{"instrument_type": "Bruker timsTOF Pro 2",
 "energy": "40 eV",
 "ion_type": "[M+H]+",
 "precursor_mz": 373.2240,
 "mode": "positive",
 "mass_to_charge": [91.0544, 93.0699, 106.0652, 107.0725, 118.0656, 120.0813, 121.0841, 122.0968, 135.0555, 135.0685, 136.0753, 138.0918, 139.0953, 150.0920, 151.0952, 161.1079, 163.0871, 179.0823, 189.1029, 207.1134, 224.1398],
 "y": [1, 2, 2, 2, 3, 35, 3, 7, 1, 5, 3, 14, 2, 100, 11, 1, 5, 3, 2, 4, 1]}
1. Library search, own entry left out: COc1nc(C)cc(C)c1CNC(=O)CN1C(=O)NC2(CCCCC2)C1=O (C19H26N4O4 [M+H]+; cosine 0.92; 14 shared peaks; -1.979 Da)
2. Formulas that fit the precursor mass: C13H28N10OS (-0.3 ppm), C13H34ClN6O2P (-0.6 ppm), C19H36Cl2F2 (+1.4 ppm), C20H28N4O3 (+1.6 ppm), C13H33N4O6P (+7.9 ppm); 48 CHNOPSFCl formulas within 10 ppm
3. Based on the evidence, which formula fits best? C20H28N4O3
4. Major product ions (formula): 150.0920 C9H12NO+; 138.0918 C8H12NO+; 120.0813 C8H10N+
5. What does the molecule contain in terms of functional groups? amide, methoxy, pyridine, pyrazole
6. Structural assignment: CCn1nc2c(c1C(=O)NCc1c(C)cc(C)nc1OC)CC(C)OC2C
